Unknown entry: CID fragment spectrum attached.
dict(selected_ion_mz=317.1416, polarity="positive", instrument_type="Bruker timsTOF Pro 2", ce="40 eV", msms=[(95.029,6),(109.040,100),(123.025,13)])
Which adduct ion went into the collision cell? [M+H]+. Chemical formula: C16H17FN4O2. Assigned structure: Cn1cc(C(=O)N2CCN(C(=O)c3cccc(F)c3)CC2)cn1.
